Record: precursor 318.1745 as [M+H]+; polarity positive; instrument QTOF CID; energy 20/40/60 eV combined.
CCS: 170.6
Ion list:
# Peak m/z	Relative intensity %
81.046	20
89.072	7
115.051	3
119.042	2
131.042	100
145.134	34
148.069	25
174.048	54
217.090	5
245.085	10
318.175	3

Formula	C13H21F2N5O2
Name	N-tert-butyl-2-[({[1-(difluoromethyl)-1H-imidazol-2-yl]methyl}carbamoyl)amino]propanamide
Smiles	CC(NC(=O)NCc1nccn1C(F)F)C(=O)NC(C)(C)C
